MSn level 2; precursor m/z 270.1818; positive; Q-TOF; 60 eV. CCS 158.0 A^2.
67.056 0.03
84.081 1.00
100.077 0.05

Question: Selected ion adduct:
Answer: [M+H]+
Question: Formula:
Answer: C13H23N3O3
Question: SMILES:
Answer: CC(=O)NCC1CN(C(=O)C2(N)CCCC2)CCO1
